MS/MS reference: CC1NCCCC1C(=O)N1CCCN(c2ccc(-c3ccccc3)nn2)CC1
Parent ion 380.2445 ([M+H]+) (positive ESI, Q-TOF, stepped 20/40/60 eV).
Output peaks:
70.066 2
82.065 2
98.097 21
126.092 17
140.107 4
171.091 3
184.088 7
198.103 6
210.103 8
212.119 26
238.134 33
255.161 36
337.203 11
380.246 100
CCS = 191.6
